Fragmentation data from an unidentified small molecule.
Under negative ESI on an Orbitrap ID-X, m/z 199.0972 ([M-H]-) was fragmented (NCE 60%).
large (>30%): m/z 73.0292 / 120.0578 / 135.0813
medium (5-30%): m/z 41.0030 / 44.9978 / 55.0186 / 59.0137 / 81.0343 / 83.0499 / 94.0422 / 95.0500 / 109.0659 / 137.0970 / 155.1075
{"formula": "C10H16O4", "smiles": "CC(CC=CCC(C)C(=O)O)C(=O)O"}
